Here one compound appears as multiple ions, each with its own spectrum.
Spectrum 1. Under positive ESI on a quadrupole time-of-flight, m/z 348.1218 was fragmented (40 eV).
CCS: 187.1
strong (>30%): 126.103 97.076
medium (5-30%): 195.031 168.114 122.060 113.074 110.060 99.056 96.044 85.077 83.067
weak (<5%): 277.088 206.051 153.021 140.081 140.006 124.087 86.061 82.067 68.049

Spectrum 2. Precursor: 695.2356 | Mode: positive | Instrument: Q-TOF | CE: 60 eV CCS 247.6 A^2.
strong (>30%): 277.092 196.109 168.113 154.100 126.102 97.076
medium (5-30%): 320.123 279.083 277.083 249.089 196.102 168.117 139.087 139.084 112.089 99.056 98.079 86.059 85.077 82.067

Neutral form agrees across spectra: 347.1145 from 348.1218 as [M+H]+; 347.1142 from 695.2356 as [2M+H]+.
Question: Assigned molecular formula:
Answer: C16H18ClN5O2
Question: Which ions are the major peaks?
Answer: from the [2M+H]+ precursor, 168.113 C8H14N3O+; 139.087 C7H11N2O+; 126.102 C6H12N3+; 97.076 C5H9N2+; 86.059 C4H8NO+
Question: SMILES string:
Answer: n1c(-c2cccc(Cl)c2)noc1CN1CCNC(=O)CC12CNC2
